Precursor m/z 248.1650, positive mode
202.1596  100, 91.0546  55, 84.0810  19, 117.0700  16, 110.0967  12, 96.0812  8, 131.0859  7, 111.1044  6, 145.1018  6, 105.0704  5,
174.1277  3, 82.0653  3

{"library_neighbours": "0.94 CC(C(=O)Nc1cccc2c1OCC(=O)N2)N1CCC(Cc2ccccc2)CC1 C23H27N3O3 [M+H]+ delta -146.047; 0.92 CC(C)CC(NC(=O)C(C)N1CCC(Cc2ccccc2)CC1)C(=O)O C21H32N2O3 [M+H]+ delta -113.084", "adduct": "[M+H]+", "neutral_mass": "247.1572", "formula": "C15H21NO2", "fragments": "202.1596 C14H20N+, 91.0546 C7H7+, 84.0810 C5H10N+", "diagnostic_ions": "91.0546 = benzyl/tropylium; 84.0810 = tetrahydropyridinium (piperidine type)", "smiles": "c1cccc(CC2CCN(C(C)C(=O)O)CC2)c1", "instrument": "Bruker timsTOF Pro 2", "collision_energy": "40 eV", "ccs": "161.4"}
